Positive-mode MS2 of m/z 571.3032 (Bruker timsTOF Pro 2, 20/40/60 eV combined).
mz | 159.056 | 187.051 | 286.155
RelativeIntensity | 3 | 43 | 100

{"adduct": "[2M+H]+", "formula": "C16H19N3O2", "precursor_ion": "C32H39N6O4+", "fragments": "286.155 C16H20N3O2+, 187.051 C10H7N2O2+, 159.056 C9H7N2O+", "rdbe": "9", "smiles": "C1CCCCN(C(=O)c2cccc(-n3cc[nH]c3=O)c2)C1", "name": "1-[3-(azepane-1-carbonyl)phenyl]-2,3-dihydro-1H-imidazol-2-one"}
